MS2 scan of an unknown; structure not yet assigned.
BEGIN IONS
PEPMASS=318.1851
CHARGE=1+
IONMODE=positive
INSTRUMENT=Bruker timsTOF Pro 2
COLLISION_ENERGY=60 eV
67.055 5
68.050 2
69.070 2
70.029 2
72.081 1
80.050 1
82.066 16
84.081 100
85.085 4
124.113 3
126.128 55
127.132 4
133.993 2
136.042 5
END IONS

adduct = [M+H]+
formula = C14H27N3O3S
smiles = CC(C)N1CCC(N(C)C(=O)N2CCS(=O)(=O)CC2)CC1
name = N-methyl-1,1-dioxo-N-[1-(propan-2-yl)piperidin-4-yl]-1lambda6-thiomorpholine-4-carboxamide
